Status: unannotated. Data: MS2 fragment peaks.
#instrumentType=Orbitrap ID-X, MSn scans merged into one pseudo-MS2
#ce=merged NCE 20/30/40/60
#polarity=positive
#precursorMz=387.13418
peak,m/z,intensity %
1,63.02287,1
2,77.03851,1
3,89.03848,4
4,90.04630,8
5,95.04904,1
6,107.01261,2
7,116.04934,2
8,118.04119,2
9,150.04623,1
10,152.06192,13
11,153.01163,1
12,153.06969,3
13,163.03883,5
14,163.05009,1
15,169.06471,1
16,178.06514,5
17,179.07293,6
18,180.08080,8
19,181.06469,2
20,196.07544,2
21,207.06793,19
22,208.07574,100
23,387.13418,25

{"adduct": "[M+H]+", "neutral_mass": "386.1267", "precursor_ion": "C23H19N2O4+", "fragments": "208.07574 C14H10NO+; 207.06793 C14H9NO+; 180.08080 C13H10N+; 179.07293 C13H9N+; 90.04630 C7H6+", "formula": "C23H18N2O4", "rdbe": "16", "groups": "amide, benzene ring", "smiles": "O=C(NCc1ccc(-c2nc3ccccc3o2)cc1)c1ccc2c(c1)OCCO2", "name": "N-[4-(1,3-benzoxazol-2-yl)benzyl]-2,3-dihydro-1,4-benzodioxine-6-carboxamide"}
